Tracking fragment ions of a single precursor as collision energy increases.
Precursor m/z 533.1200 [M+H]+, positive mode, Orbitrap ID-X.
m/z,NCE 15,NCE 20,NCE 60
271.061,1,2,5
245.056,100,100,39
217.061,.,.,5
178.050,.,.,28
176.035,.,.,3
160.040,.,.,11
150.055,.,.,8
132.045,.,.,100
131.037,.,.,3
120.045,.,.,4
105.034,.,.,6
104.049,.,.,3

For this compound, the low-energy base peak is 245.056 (C12H9N2O4+) and the high-energy base peak is 132.045 (C8H6NO+).
1. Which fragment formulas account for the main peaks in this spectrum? 245.056 C12H9N2O4+, 178.050 C9H8NO3+, 160.040 C9H6NO2+, 132.045 C8H6NO+
2. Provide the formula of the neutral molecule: C27H20N2O10
3. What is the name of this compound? Dethiosecoemestrin
4. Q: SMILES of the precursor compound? COc1ccc(C(=O)OC2C=COC=C3C=C4C(=O)N(C)C(=O)C(=O)N4C32)cc1Oc1cc(C=O)ccc1O
